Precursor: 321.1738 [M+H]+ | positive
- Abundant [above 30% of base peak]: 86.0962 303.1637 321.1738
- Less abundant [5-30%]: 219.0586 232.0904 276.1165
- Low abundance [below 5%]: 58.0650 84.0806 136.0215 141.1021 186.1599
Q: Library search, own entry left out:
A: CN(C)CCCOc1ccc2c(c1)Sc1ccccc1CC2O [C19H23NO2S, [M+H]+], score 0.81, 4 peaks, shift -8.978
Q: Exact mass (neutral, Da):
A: 320.1671
Q: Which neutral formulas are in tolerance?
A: C14H26FN2O3P (0.0 ppm), C15H26ClFN2O2 (-0.5 ppm), C16H24N4OS (-1.7 ppm), C17H30Cl2O (-2.6 ppm), C18H25ClN2O (+3.1 ppm); 13 CHNOPSFCl formulas within 5 ppm
Q: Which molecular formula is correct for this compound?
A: C16H24N4OS
Q: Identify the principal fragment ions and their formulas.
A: 303.1637 C16H23N4S+; 276.1165 C14H18N3OS+; 86.0962 C5H12N+
Q: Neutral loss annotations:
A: H2O (water) to 303.1637, C2H7N (dimethylamine or ethylamine) to 276.1165
Q: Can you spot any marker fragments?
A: 58.0650 = dimethyliminium
Q: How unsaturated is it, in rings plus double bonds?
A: 7
Q: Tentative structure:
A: CN(C)CCCNCCCNC(=O)c1nc2ccccc2s1
Q: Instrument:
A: Orbitrap ID-X
Q: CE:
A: 20% (normalized)
